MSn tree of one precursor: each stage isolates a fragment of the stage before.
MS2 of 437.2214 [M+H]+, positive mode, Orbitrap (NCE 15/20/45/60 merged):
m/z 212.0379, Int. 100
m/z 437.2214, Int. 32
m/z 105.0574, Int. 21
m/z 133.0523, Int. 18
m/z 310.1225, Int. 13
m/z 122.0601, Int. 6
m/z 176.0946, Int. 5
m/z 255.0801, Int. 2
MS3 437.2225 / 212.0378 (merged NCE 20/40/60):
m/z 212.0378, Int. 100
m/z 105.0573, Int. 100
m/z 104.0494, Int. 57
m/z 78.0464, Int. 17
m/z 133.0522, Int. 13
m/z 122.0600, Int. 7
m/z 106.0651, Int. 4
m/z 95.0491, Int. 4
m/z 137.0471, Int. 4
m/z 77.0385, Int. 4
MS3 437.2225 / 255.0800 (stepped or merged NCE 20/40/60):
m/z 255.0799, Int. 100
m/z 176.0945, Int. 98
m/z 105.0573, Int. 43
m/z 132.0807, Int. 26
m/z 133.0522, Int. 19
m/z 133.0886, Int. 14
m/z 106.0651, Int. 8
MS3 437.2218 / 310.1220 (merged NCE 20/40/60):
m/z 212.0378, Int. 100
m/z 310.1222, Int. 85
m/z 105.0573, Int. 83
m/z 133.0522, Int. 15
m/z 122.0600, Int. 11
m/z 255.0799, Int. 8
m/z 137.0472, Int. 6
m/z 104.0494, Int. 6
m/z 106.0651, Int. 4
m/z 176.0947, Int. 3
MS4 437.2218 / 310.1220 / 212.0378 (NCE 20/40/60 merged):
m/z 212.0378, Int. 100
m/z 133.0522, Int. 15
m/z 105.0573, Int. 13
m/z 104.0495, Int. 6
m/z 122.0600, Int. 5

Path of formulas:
C21H33N4O4S+, minus C12H23N3O gives C9H10NO3S+
C21H33N4O4S+, minus C10H18N2O gives C11H15N2O3S+
C21H33N4O4S+, minus C7H13NO gives C14H20N3O3S+, minus C5H10N2 gives C9H10NO3S+
Formula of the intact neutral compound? C21H32N4O4S. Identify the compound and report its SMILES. Cc1ccc(C(=O)N2CCN(CC(=O)N3CCCCCC3)CC2)cc1NS(C)(=O)=O.
